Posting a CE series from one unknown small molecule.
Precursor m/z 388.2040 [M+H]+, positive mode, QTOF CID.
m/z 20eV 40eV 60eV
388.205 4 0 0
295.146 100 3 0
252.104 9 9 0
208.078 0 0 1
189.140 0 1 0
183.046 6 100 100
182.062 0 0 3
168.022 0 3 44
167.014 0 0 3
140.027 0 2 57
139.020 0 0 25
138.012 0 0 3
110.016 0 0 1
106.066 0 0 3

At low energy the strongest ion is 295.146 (C15H20FN2O3+), but at high energy 183.046 (C9H8FO3+) outgrows it.
Fragments	295.146 C15H20FN2O3+; 183.046 C9H8FO3+; 139.020 C7H4FO2+
Formula	C21H26FN3O3
Smiles	COc1ccc(F)c(C(=O)NC2CCN(CCc3ccncc3)CC2)c1OC
